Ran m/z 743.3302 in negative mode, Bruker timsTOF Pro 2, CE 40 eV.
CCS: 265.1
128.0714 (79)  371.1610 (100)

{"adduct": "[2M-H]-", "formula": "C20H24N2O5", "precursor_ion": "C40H47N4O10-", "groups": "carboxylic acid; amide; benzene ring; piperidine", "smiles": "n1oc(C)c(COc2ccc(CC(=O)N3CCCCC3C(=O)O)cc2)c1C"}
